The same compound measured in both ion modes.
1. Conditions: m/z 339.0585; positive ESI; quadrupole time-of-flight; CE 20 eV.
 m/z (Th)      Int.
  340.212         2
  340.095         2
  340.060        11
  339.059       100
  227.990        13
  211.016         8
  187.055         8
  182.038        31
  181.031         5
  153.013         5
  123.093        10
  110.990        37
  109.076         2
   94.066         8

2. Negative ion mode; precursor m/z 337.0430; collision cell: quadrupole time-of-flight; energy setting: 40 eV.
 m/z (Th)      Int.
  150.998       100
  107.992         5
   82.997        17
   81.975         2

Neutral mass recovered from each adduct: 338.0512 from 339.0585 as [M+H]+; 338.0503 from 337.0430 as [M-H]-.
Question: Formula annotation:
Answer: C13H14N4O3S2
Question: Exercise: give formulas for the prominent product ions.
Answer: from the [M+H]+ precursor, 227.990 C7H6N3O2S2+; 187.055 C7H11N2O2S+; 182.038 C7H8N3OS+; 110.990 C5H3OS+; 94.066 C6H8N+
Question: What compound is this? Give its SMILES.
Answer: O=S(=O)(NCc1noc(-c2cccs2)n1)C1CCC(C#N)C1
